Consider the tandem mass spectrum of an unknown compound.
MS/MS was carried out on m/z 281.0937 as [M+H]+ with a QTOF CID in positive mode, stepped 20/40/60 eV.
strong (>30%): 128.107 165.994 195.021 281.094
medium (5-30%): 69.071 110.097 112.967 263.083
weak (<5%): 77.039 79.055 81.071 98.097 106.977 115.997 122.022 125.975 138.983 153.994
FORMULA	C11H15F3N2OS
GROUPS	alcohol, tertiary amine, thiazole, trifluoromethyl
SMILES	CC(C)(O)C1CN(Cc2ncc(C(F)(F)F)s2)C1
NAME	2-(1-{[5-(trifluoromethyl)-1,3-thiazol-2-yl]methyl}azetidin-3-yl)propan-2-ol
